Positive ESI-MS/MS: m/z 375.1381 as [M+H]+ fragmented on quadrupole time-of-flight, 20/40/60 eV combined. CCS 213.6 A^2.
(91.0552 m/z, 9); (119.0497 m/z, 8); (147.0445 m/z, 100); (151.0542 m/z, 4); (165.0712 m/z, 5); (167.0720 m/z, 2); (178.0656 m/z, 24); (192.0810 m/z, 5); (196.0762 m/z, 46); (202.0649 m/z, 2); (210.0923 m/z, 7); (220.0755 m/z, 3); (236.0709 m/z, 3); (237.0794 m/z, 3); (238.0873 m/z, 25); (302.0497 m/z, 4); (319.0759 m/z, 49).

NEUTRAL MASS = 374.1300
FORMULA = C19H22N2O4S
FRAGMENTS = 319.0759 C15H15N2O4S+; 238.0873 C15H12NO2+; 210.0923 C14H12NO+; 196.0762 C13H10NO+; 178.0656 C13H8N+; 147.0445 C9H7O2+; 119.0497 C8H7O+; 91.0552 C7H7+
NEUTRAL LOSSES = C4H8 (butene) to 319.0759
DIAGNOSTIC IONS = 91.0552 = benzyl/tropylium
GROUPS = amide; sulfonamide; benzene ring
SMILES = CC(C)(C)NS(=O)(=O)c1cccc(NC(=O)c2ccc3c(c2)CCO3)c1
